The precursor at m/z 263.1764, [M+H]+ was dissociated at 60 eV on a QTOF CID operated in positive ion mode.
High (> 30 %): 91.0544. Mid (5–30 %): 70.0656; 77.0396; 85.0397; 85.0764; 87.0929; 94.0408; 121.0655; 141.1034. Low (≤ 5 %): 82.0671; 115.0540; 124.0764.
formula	C15H22N2O2
groups	amide, primary amine, benzene ring, pyrrolidine
smiles	CCC(Oc1cccc(C)c1)C(=O)N1CCC(N)C1
